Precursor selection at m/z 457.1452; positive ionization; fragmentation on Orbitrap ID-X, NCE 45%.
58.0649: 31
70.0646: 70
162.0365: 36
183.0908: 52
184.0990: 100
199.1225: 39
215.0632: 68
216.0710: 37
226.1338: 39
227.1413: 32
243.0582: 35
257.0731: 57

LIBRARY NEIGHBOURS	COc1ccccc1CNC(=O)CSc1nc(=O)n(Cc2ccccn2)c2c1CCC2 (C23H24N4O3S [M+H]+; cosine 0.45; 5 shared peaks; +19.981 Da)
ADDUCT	[M+H]+
FORMULA	C23H25ClN4O2S
SMILES	COc1ccc(NC(=O)CSC2=NC3(CCN(C)CC3)N=C2c2ccccc2)cc1Cl
